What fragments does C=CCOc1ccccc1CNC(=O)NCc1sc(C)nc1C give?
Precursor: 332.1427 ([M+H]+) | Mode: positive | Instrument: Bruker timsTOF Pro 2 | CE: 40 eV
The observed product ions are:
  91.055 | 4
  100.022 | 6
  106.042 | 4
  113.030 | 4
  114.038 | 16
  122.061 | 16
  126.038 | 33
  127.046 | 96
  139.033 | 3
  140.041 | 5
  141.049 | 81
  169.044 | 100
